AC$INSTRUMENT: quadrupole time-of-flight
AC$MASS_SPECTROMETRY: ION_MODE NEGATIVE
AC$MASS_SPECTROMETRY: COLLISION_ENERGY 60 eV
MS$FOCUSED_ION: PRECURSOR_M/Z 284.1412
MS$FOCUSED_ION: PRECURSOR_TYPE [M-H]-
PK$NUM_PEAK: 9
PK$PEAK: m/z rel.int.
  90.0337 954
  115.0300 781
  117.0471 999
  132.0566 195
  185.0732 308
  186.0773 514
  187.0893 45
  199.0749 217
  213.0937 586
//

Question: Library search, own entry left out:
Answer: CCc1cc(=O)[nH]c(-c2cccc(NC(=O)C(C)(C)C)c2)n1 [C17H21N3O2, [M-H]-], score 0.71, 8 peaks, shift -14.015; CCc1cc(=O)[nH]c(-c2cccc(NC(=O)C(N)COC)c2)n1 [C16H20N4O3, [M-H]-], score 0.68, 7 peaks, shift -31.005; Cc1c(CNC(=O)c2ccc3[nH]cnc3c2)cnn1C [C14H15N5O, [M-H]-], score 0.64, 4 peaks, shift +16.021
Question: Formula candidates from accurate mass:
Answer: C10H25Cl2N5 (-0.8 ppm), C8H21ClFN7O (+1.6 ppm), C16H19N3O2 (+2.6 ppm), C14H24NO3P (-3.2 ppm); 20 CHNOPSFCl formulas within 10 ppm
Question: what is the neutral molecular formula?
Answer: C16H19N3O2
Question: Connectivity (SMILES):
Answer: CCc1cc(=O)[nH]c(-c2cccc(NC(=O)C(C)C)c2)n1
